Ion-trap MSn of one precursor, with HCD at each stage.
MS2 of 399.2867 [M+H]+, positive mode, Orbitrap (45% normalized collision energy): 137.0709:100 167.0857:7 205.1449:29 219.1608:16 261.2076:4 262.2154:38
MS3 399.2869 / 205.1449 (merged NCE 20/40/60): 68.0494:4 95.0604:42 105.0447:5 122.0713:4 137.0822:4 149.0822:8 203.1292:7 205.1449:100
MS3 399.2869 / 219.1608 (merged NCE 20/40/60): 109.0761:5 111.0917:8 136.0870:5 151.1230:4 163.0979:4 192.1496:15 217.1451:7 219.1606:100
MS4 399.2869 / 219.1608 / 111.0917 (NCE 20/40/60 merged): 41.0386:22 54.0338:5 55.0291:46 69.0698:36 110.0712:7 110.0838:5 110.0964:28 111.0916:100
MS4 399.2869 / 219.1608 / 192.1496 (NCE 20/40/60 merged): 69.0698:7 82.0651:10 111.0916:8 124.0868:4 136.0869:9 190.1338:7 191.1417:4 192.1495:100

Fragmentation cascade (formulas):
C22H35N6O+, minus C11H18N2O gives C11H17N4+
C22H35N6O+, minus C10H16N2O gives C12H19N4+, minus C6H8N2 gives C6H11N2+
C22H35N6O+, minus C10H16N2O gives C12H19N4+, minus CHN gives C11H18N3+
- Formula: C22H34N6O
- What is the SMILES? CCc1nn(C)cc1C(=O)N(Cc1cc(C)nc(N2CCCCC2)n1)CC(C)C
